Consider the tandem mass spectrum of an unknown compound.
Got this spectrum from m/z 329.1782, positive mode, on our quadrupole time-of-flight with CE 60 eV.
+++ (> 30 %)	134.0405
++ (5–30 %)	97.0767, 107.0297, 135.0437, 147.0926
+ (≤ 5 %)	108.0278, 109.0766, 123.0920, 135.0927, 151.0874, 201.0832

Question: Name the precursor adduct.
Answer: [M+H]+
Question: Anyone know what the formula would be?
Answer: C18H21FN4O
Question: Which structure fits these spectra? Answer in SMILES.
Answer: COC1CC(c2nc(C)c(C)[nH]2)N(Cc2cccc(C#N)c2F)C1
